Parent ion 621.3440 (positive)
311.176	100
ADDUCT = [2M+H]+
FORMULA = C19H22N2O2
PRECURSOR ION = C38H45N4O4+
FRAGMENTS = 311.176 C19H23N2O2+
INSTRUMENT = Bruker timsTOF Pro 2
COLLISION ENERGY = 40 eV
CCS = 251.9
